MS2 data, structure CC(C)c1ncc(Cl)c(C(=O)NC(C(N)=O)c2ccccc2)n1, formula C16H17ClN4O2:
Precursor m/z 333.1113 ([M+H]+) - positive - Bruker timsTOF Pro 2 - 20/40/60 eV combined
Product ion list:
<masses>85.9804 112.9910 155.0378 183.0328 288.0908</masses>
<heights>8.9 30.7 39.7 2.5 100.0</heights>
<ann>"" "C4H2ClN2+" "C7H8ClN2+" "C8H8ClN2O+" "C15H15ClN3O+"</ann>
